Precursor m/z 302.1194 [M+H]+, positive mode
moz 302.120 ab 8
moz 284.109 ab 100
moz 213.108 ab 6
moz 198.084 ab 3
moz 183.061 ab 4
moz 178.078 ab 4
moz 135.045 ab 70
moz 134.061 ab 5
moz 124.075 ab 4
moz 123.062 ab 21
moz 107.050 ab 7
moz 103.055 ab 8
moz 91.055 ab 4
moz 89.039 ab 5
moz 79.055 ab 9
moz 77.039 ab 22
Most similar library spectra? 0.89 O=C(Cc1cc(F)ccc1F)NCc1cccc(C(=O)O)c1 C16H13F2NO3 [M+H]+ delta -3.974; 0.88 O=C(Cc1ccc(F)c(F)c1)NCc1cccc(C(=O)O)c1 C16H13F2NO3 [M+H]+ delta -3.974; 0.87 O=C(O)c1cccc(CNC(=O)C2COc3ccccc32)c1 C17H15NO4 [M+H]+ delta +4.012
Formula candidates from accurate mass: C17H16FNO3 (+2.3 ppm), C20H15NO2 (+6.1 ppm), C12H19N3O4S (+8.3 ppm); 39 CHNOPSFCl formulas within 10 ppm
Formula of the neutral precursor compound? C17H16FNO3
What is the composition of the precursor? C17H17FNO3+
Determine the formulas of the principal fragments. 284.109 C17H15FNO2+, 135.045 C8H7O2+, 77.039 C6H5+
Substructures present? carboxylic acid; amide; benzene ring; aryl fluoride
Report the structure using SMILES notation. CC(C(=O)NCc1cccc(C(=O)O)c1)c1ccccc1F
Compound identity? 3-{[2-(2-fluorophenyl)propanamido]methyl}benzoic acid
Instrument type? Bruker timsTOF Pro 2
Which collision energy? stepped 20/40/60 eV
Collision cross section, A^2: 170.5
